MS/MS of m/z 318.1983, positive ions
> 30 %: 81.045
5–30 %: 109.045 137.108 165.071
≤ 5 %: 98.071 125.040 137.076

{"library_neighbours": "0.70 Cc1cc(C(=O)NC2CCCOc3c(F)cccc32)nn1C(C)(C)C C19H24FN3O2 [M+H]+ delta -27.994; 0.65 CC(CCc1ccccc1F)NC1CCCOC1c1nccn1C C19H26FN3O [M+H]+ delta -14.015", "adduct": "[M+H]+", "neutral_mass": "317.1903", "formula": "C18H24FN3O", "fragments": "137.108 C8H13N2+; 109.045 C7H6F+; 81.045 C4H5N2+", "diagnostic_ions": "109.045 = fluorobenzyl", "smiles": "CC(C)(C)n1cc(CNC2CCCOc3ccc(F)cc32)cn1", "instrument": "Bruker timsTOF Pro 2", "collision_energy": "40 eV", "ccs": "181.5"}
